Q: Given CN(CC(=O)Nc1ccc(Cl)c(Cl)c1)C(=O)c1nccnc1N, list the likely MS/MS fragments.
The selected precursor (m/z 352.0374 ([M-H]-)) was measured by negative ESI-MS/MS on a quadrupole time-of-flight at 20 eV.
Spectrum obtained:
148.052:15%; 159.973:80%; 163.062:3%
165.078:8%; 191.058:100%; 281.001:3%
352.039:52%
